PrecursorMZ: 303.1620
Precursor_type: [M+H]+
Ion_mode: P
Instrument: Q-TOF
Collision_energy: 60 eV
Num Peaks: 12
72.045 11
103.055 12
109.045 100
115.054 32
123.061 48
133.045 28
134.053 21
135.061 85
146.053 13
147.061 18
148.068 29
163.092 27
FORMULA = C16H19FN4O
SMILES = CC1CCc2c(F)cccc2C1NC(=O)CCn1cncn1
